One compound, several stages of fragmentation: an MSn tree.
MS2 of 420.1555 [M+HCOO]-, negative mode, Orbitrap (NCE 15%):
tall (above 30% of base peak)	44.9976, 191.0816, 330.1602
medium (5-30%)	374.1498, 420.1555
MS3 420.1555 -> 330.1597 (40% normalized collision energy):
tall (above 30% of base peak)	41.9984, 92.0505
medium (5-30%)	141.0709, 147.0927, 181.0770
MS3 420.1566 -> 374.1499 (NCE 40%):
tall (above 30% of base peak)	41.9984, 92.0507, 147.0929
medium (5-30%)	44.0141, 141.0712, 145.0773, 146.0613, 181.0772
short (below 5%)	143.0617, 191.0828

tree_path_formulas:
C23H22N3O5- -(C2H2O4)-> C21H20N3O-
C23H22N3O5- -(CH2O2)-> C22H20N3O3-
Which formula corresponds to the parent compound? C22H21N3O3. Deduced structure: O=C(NCc1cccc2ccccc12)NCC1CN(c2ccccc2)C(=O)O1.
